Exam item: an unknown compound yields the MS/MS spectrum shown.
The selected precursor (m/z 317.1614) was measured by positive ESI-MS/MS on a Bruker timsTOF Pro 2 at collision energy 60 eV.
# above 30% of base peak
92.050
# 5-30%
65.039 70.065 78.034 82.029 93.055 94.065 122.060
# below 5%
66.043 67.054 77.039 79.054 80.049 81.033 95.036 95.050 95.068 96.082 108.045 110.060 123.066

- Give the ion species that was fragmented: [M+H]+
- Main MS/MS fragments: 122.060 C7H8NO+; 94.065 C6H8N+; 92.050 C6H6N+; 82.029 C4H4NO+; 80.049 C5H6N+; 78.034 C5H4N+; 77.039 C6H5+; 70.065 C4H8N+
- formula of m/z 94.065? C6H8N+
- Proposed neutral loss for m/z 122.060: C9H13N3O2
- Formula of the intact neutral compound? C16H20N4O3
- Can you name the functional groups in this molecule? methoxy; urea; pyridine; pyrrolidine
- Molecular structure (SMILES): n1oc(C2CCCN2C(=O)NCc2cccnc2OC)cc1C
